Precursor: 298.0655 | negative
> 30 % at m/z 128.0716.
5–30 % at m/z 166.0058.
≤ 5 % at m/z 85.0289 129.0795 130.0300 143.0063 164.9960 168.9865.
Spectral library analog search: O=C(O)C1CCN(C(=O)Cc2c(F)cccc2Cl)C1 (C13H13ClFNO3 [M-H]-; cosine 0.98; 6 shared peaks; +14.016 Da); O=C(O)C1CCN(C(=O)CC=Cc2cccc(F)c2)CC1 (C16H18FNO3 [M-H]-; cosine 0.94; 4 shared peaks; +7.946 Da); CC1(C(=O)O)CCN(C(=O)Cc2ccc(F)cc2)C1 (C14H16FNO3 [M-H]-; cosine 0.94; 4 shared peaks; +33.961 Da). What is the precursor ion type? [M-H]-. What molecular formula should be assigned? C14H15ClFNO3. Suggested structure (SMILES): CC1(C(=O)O)CCN(C(=O)Cc2c(F)cccc2Cl)C1. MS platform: Bruker timsTOF Pro 2. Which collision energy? 40 eV. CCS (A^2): 172.4.
